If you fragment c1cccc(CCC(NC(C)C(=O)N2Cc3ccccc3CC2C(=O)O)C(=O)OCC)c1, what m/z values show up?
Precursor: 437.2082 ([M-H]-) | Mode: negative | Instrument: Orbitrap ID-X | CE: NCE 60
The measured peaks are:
-----
41.9980 [14] = CNO-
55.0183 [7] = C3H3O-
72.0450 [25] = C3H6NO-
91.0548 [100] = C7H7-
95.0368 [15] = C5H5NO-
105.0702 [15] = C8H9-
115.0547 [9] = C9H7-
130.0656 [94] = C9H8N-
132.0813 [13] = C9H10N-
176.0710 [38] = C10H10NO2-
186.0915 [7] = C12H12NO-
188.1070 [16] = C12H14NO-
-----
